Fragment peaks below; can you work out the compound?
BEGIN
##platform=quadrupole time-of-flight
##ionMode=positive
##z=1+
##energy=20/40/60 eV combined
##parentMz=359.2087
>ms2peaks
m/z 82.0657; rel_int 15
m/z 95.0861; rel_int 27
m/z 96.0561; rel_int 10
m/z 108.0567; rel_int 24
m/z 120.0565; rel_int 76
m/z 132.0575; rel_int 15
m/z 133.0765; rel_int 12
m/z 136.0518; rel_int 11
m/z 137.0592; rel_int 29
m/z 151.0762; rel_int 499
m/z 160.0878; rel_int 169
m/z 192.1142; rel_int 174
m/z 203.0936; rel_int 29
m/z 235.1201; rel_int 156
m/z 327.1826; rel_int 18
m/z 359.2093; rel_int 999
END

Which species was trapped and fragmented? [M+H]+. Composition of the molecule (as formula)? C19H26N4O3. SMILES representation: CCc1cc(C(=O)NCC2CC(OC)CN2c2ccncn2)oc1CC.
